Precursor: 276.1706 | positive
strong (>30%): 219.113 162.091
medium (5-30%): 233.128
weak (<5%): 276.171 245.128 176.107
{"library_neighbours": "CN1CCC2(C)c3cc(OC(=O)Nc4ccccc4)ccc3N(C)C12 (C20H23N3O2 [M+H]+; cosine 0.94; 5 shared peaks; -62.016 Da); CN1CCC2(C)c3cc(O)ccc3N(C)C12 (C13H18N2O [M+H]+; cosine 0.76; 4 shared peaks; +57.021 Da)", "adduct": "[M+H]+", "formula": "C15H21N3O2", "class": "Indoles and derivatives / Pyrroloindoles", "np_class": "Alkaloids / Tryptophan alkaloids", "smiles": "CNC(=O)Oc1ccc2c(c1)C1(C)CCN(C)C1N2C", "name": "physostigmine", "main_genus": "Streptomyces", "instrument": "Orbitrap ID-X", "collision_energy": "15% (normalized)"}
